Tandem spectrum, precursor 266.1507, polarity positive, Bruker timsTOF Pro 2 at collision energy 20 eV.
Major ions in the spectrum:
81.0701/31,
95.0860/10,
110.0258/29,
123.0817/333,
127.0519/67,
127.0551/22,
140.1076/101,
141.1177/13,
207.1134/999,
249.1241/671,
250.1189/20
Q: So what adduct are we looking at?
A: [M+H]+
Q: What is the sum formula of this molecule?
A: C13H19N3O3
Q: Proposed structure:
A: Cc1ocnc1C(=O)NC1(CC(N)=O)CCCCC1
